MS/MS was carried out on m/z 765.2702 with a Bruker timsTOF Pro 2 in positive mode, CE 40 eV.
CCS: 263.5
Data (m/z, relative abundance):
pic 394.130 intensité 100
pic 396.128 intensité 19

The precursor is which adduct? [2M+Na]+. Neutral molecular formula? C20H22ClN3O2.
